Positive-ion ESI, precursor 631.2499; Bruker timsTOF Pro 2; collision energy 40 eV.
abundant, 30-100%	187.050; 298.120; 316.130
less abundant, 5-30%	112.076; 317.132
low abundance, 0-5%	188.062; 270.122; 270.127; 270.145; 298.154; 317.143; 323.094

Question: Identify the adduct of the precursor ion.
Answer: [2M+H]+
Question: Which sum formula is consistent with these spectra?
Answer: C16H17N3O4
Question: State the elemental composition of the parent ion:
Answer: C32H35N6O8+
Question: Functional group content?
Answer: carboxylic acid; amide; benzene ring; piperidine
Question: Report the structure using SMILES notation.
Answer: Cc1nc(-c2cccc(C(=O)N3CCCC(C(=O)O)C3)c2)no1
